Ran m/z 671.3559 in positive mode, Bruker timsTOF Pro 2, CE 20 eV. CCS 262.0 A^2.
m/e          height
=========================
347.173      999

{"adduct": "[2M+Na]+", "neutral_mass": "324.1838", "formula": "C20H24N2O2", "fragments": "347.173 C20H24N2NaO2+", "rdbe": "10"}
